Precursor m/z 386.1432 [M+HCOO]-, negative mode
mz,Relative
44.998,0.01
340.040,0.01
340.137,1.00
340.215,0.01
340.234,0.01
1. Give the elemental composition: C20H23NO2S
2. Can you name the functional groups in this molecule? amide; ketone; thioether; benzene ring
3. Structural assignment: CC(=O)Nc1ccc(C(=O)CSc2ccc(C(C)(C)C)cc2)cc1
4. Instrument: Orbitrap ID-X
5. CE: NCE 15%
